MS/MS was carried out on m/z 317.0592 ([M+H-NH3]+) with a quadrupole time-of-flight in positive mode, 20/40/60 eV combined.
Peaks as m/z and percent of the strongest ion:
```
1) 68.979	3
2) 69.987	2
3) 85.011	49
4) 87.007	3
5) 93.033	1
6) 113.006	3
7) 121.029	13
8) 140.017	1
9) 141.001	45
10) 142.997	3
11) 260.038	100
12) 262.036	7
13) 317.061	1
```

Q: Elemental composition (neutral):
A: C15H15N3O4S
Q: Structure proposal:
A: CSc1ccc(C(=O)Nc2ccc(C(=O)NCC(N)=O)cc2)o1
Q: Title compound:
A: N-{4-[(carbamoylmethyl)carbamoyl]phenyl}-5-(methylsulfanyl)furan-2-carboxamide
